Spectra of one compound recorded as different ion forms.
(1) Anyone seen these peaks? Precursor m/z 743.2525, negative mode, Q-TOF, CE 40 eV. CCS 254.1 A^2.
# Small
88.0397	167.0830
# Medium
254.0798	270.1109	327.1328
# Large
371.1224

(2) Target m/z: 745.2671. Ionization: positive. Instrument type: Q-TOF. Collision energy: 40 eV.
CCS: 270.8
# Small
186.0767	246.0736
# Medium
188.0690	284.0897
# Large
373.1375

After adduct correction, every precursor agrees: 372.1299 from 743.2525 as [2M-H]-, 372.1299 from 745.2671 as [2M+H]+.
- Neutral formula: C17H19F3N2O4
- Annotate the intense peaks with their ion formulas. from the [2M+H]+ precursor, 373.1375 C17H20F3N2O4+; 284.0897 C14H13F3NO2+
- Give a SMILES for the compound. CN(CC(=O)O)C(=O)C1CCC(=O)N(C)C1c1ccc(C(F)(F)F)cc1
